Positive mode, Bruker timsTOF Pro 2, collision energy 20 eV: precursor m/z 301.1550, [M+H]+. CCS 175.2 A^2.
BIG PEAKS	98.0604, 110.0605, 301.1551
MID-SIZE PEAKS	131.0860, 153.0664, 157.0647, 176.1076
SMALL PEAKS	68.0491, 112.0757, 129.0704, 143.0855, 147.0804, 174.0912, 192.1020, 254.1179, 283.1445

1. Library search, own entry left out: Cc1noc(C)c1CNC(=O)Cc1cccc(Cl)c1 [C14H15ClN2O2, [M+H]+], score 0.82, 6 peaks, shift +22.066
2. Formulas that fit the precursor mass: C17H20N2O3 (+1.1 ppm), C9H24N4O5S (+3.3 ppm), C10H17FN8O2 (+6.2 ppm); 32 CHNOPSFCl formulas within 10 ppm
3. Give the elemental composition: C17H20N2O3
4. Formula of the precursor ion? C17H21N2O3+
5. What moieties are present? amide; alcohol; benzene ring
6. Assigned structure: Cc1noc(C)c1CNC(=O)C1(O)CCc2ccccc2C1
